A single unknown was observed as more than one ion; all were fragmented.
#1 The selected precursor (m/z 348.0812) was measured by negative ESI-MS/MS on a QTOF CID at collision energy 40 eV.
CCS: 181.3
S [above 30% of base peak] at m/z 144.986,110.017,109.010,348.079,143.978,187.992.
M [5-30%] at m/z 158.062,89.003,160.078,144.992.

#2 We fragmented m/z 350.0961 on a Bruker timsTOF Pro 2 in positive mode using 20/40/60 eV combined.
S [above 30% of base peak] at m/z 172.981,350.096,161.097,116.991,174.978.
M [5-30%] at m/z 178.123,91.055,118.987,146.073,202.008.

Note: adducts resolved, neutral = 349.0885 from 348.0812 as [M-H]-, 349.0888 from 350.0961 as [M+H]+.
Molecular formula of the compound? C18H17ClFNO3
Assign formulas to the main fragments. from the [M-H]- precursor, 187.992 C7H4ClFNO2-, 144.986 C6H3ClFO-, 109.010 C6H2FO-, 89.003 C6HO-
Propose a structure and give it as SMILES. C(=O)(c1cc(F)cc(Cl)c1O)N1CCC(c2ccccc2OC)C1
